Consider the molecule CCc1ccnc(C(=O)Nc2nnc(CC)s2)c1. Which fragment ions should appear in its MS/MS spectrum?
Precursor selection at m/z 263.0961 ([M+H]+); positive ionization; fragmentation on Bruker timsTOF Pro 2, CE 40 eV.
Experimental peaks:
idx	Product m/z	Intensity
1	124.0762	4.5
2	106.0657	100.0
3	79.0550	14.6
4	77.0395	11.6
Ion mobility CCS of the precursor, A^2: 160.3
